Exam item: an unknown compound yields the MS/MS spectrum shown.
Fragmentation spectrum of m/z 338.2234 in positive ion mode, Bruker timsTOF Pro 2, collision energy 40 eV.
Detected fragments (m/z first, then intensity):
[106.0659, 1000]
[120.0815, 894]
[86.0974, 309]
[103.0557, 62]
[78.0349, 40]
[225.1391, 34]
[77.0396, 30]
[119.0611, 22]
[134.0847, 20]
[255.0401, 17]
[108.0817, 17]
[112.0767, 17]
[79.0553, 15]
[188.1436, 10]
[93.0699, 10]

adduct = [M+H]+
formula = C21H27N3O
groups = amide; secondary amine; benzene ring; pyridine; piperidine
name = 3-phenyl-1-(piperidin-1-yl)-2-{[1-(pyridin-3-yl)ethyl]amino}propan-1-one
smiles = CC(NC(Cc1ccccc1)C(=O)N1CCCCC1)c1cccnc1
